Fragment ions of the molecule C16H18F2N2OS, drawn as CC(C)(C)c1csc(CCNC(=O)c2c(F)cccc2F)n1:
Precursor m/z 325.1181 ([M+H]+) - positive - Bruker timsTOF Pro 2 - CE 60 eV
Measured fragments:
mz,intensity
168.085,70
153.061,94
152.053,100
141.016,22
138.038,23
125.030,3
113.021,9
112.022,11
Ion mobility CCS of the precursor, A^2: 170.9
